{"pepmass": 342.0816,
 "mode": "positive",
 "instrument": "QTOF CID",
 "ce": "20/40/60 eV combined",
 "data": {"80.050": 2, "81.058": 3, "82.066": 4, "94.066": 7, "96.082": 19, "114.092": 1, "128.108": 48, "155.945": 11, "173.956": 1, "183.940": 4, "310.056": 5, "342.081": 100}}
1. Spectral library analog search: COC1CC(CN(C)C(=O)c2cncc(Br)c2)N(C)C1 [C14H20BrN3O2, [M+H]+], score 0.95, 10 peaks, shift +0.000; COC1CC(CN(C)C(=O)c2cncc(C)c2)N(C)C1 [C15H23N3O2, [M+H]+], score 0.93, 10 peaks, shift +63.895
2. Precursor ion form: [M+H]+
3. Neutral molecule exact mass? 341.0739
4. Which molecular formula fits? C14H20BrN3O2
5. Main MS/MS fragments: 155.945 C5H3BrN+, 128.108 C7H14NO+, 96.082 C6H10N+
6. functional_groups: amide; methoxy; tertiary amine; pyridine; pyrrolidine; aryl bromide
7. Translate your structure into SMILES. COC1CC(CN(C)C(=O)c2ncccc2Br)N(C)C1
8. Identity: 3-bromo-N-{[(2S,4S)-4-methoxy-1-methylpyrrolidin-2-yl]methyl}-N-methylpyridine-2-carboxamide
